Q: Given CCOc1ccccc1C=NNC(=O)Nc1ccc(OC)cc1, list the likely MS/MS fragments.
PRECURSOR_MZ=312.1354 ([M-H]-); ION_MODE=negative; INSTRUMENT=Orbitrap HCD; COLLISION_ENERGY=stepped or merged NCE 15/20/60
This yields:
43.0184 3 C2H3O-
106.0418 14
107.0371 4 C6H5NO-
107.0497 2 C7H7O-
117.0452 57 C7H5N2-
163.0868 100 C9H11N2O-
312.1345 7 C17H18N3O3-
